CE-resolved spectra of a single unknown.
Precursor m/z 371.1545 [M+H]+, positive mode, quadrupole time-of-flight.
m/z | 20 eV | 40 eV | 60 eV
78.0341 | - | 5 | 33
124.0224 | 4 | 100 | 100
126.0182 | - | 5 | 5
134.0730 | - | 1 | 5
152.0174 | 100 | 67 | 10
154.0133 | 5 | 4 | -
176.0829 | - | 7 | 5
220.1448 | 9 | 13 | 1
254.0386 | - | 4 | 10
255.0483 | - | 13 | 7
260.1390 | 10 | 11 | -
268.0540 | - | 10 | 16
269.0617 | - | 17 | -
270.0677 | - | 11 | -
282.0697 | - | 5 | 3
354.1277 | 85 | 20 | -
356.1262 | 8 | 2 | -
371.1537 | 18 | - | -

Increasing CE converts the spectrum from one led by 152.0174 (C7H6NOS+) to one led by 124.0224 (C6H6NS+).
Q: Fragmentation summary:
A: 354.1277 C19H20N3O2S+, 268.0540 C14H10N3OS+, 260.1390 C14H18N3O2+, 254.0386 C13H8N3OS+, 220.1448 C12H18N3O+, 152.0174 C7H6NOS+, 124.0224 C6H6NS+, 78.0341 C5H4N+
Q: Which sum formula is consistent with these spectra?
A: C19H22N4O2S
Q: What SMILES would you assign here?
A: Cc1c(C#N)c(NC(=O)CSc2ccccn2)n(CC2CCCO2)c1C
